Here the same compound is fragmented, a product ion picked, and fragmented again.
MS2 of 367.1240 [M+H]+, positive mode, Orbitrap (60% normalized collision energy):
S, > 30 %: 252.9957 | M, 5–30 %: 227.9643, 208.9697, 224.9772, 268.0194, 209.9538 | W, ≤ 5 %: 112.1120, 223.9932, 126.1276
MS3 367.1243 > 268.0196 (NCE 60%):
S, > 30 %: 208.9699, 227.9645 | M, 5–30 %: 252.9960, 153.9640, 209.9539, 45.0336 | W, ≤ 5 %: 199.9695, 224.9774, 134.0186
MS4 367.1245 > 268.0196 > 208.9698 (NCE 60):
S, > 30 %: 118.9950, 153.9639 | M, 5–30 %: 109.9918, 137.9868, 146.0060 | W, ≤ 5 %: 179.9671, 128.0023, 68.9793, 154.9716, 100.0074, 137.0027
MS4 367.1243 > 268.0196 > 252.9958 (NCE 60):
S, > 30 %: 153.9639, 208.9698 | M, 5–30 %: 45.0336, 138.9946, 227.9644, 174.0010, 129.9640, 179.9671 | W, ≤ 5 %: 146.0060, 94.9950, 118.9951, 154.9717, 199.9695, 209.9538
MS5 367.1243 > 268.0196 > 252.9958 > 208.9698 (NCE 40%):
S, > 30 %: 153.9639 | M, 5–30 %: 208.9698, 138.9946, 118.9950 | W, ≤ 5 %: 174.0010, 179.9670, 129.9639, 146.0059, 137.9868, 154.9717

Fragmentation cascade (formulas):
C18H24ClN2O2S+ -(C6H13N)-> C12H11ClNO2S+ -(C3H7O)-> C9H4ClNOS+
C18H24ClN2O2S+ -(C6H13N)-> C12H11ClNO2S+ -(CH3)-> C11H8ClNO2S+ -(C2H4O)-> C9H4ClNOS+
1. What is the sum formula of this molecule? C18H23ClN2O2S
2. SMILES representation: COc1c(C(=O)NCCN2CCCCC2C)sc2cc(Cl)ccc12
